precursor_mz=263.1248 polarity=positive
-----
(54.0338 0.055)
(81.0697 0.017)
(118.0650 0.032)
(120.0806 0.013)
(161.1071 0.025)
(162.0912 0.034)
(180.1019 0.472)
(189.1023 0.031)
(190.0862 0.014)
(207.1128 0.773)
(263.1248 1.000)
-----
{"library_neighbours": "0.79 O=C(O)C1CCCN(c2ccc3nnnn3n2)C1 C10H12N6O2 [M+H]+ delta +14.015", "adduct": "[M+H]+", "candidate_formulas": "C11H22N2OS2 (+0.6 ppm), C11H14N6O2 (-1.1 ppm), C8H18ClF3N4 (+1.2 ppm), C16H16F2O (+2.3 ppm), C10H18N2O6 (+4.0 ppm); 8 CHNOPSFCl formulas within 5 ppm", "formula": "C11H14N6O2", "fragments": "54.0338 C3H4N+", "smiles": "O=C(O)CC1CCCN(c2ccc3nnnn3n2)C1", "instrument": "Orbitrap ID-X", "collision_energy": "20% (normalized)"}
